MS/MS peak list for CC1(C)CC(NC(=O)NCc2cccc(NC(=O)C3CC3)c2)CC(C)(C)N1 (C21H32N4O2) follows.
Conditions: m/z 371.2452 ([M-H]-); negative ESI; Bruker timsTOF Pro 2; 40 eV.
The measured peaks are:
HIGH (> 30 %): 189.103
MID (5–30 %): 160.077 215.083 215.089 371.244
LOW (≤ 5 %): 160.062
Collision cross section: 191.5
